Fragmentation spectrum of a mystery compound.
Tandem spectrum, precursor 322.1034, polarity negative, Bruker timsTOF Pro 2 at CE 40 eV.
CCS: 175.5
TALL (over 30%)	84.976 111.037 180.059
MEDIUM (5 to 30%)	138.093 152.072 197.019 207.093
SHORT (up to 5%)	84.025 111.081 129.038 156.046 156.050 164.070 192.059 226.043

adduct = [M-H]-
formula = C15H18FN3O2S
groups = amide; thioether; pyridine; aryl fluoride
smiles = C1CCCC1C(=O)N1CSCC1C(=O)Nc1ccc(F)cn1
